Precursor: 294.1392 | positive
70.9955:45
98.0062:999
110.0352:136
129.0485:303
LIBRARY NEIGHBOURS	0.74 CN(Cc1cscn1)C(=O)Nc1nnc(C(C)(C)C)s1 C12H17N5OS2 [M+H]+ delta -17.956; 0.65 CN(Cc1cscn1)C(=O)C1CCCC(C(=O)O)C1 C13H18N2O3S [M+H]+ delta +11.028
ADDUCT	[M+H]+
FORMULA	C13H19N5OS
SMILES	N(C)(Cc1cscn1)C(=O)Nc1cnn(C(C)(C)C)c1
INSTRUMENT	Bruker timsTOF Pro 2
COLLISION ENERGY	40 eV
CCS	173.2
